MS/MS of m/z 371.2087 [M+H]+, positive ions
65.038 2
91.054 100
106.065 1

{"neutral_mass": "370.2005", "formula": "C20H26N4O3", "diagnostic_ions": "91.054 = benzyl/tropylium", "rdbe": "10", "groups": "amide, tertiary amine, benzene ring, morpholine", "name": "1-benzyl-N-[2-(2,2-dimethylmorpholin-4-yl)ethyl]-6-oxo-1,6-dihydropyridazine-3-carboxamide", "smiles": "CC1(C)CN(CCNC(=O)c2ccc(=O)n(Cc3ccccc3)n2)CCO1", "instrument": "Bruker timsTOF Pro 2", "collision_energy": "60 eV", "ccs": "195.6"}
